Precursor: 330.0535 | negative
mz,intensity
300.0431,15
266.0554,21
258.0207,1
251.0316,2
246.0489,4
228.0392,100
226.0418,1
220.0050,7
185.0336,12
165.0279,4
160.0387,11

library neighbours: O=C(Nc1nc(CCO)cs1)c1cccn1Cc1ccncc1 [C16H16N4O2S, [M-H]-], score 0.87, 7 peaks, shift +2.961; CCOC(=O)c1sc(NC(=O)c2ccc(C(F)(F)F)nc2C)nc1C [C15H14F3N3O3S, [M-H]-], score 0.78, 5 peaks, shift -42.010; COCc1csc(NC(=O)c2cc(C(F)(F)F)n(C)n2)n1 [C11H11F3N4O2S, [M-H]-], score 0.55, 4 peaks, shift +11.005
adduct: [M-H]-
candidate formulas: C13H12F3N3O2S (+1.6 ppm), C15H10F5NO2 (-7.2 ppm), C10H16F3N3O2S2 (-8.5 ppm); 83 CHNOPSFCl formulas within 10 ppm
formula: C13H12F3N3O2S
fragments: 300.0431 C12H9F3N3OS-; 185.0336 C8H4F3N2-; 160.0387 C7H5F3N-
neutral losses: CH2O (formaldehyde) to 300.0431
smiles: Cc1ncc(C(F)(F)F)cc1C(=O)Nc1nc(CCO)cs1
name: N-[4-(2-hydroxyethyl)-1,3-thiazol-2-yl]-2-methyl-5-(trifluoromethyl)pyridine-3-carboxamide
instrument: Bruker timsTOF Pro 2
collision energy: 40 eV
ccs: 171.1
